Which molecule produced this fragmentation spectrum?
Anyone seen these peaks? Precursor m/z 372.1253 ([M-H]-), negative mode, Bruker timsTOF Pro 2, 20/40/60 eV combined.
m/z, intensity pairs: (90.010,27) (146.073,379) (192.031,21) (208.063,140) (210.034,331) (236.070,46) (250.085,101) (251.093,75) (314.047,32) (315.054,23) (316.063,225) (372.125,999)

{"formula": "C16H19N7O2S", "smiles": "Cc1nn(C)c2ncc(S(=O)(=O)Nc3nn(C(C)(C)C)cc3C#N)cc12"}
